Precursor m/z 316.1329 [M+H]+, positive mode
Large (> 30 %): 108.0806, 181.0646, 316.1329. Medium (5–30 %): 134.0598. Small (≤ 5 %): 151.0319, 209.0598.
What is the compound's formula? C21H17NO2
For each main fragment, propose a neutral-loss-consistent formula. 181.0646 C13H9O+; 134.0598 C8H8NO+; 108.0806 C7H10N+
RDBE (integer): 14
Which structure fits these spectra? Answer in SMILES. CN(C(=O)Cc1coc2ccc3ccccc3c12)c1ccccc1
MS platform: Orbitrap ID-X
Which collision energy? NCE 20%
